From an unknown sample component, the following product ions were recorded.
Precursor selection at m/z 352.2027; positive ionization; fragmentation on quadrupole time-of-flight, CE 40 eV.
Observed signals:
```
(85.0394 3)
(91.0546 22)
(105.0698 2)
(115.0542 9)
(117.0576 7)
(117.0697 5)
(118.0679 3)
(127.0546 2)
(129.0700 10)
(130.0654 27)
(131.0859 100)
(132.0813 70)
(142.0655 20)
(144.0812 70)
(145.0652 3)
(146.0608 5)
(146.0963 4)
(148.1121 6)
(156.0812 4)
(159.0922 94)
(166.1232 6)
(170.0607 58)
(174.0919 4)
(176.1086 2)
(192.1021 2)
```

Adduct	[M+H]+
Neutral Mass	351.1947
Formula	C21H25N3O2
Rdbe	11
Smiles	NC(Cc1c[nH]c2ccccc12)C(=O)NCC(CCO)c1ccccc1
Name	(2R)-2-amino-N-(4-hydroxy-2-phenylbutyl)-3-(1H-indol-3-yl)propanamide
